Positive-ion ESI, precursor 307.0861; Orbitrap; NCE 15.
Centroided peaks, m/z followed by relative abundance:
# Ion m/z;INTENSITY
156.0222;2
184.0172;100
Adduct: [M+H]+
Formula: C13H14N4O3S
Fragments: 184.0172 C6H6N3O2S+
Smiles: COc1cccc(NC(=O)CSc2nc(=O)cc(N)[nH]2)c1
